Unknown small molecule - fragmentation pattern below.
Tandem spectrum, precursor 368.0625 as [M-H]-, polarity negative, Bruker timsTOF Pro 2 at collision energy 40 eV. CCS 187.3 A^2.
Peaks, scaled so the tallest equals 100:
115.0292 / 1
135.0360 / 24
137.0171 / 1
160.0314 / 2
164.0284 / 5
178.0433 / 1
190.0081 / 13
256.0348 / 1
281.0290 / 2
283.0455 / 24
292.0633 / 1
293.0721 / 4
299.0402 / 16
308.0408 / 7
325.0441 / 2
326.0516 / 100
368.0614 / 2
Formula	C17H12FN5O2S
Smiles	CC(=O)Nc1nc2ccc(NC(=O)c3cc(F)cc4[nH]cnc34)cc2s1
